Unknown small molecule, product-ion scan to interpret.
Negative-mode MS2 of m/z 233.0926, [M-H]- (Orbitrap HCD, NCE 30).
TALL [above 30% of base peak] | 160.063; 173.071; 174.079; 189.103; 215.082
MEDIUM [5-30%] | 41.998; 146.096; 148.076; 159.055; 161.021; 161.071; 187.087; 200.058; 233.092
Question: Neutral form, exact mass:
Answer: 234.1004
Question: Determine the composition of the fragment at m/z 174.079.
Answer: C10H10N2O-
Question: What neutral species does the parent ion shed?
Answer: H2O (water) to 215.082, C2H4O2 (acetic acid) to 173.071
Question: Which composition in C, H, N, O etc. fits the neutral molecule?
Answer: C12H14N2O3
Question: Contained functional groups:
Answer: carboxylic acid; pyridine
Question: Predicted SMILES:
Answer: Cc1nc2onc(C)c2c(C)c1CCC(=O)O
